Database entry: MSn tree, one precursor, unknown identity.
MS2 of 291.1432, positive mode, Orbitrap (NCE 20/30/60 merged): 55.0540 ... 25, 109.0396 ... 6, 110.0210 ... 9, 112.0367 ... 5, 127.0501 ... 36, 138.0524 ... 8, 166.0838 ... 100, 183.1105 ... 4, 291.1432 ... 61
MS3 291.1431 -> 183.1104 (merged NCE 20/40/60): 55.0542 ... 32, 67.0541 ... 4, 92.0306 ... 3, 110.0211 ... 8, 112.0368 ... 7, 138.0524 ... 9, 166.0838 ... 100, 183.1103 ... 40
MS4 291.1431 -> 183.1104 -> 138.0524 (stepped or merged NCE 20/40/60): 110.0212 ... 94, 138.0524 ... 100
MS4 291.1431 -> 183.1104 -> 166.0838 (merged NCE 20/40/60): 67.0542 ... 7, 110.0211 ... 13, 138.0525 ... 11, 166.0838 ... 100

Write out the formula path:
C12H18F3N4O+ -(C5H4N2O)-> C7H14F3N2+ -(C2H7N)-> C5H7F3N+
C12H18F3N4O+ -(C5H4N2O)-> C7H14F3N2+ -(H3N)-> C7H11F3N+
1. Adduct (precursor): [M+H]+
2. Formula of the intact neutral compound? C12H17F3N4O
3. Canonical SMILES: Cc1ncc(C(=O)NC2CCN(CC(F)(F)F)CC2)[nH]1
